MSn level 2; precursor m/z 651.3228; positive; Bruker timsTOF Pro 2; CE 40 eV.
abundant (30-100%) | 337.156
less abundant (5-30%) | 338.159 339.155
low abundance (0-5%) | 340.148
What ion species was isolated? [2M+Na]+
Computed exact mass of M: 314.1664
Formula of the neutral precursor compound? C15H26N2O3S
